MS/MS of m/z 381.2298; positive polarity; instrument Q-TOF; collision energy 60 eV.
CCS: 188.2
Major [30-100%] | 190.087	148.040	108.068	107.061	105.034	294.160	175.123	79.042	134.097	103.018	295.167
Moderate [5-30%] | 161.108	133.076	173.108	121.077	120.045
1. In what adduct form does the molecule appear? [M+H]+
2. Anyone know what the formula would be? C22H28N4O2
3. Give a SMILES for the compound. CC(C)NC(=O)c1ccc(C(=O)NCC2CCN(c3ccncc3)CC2)cc1
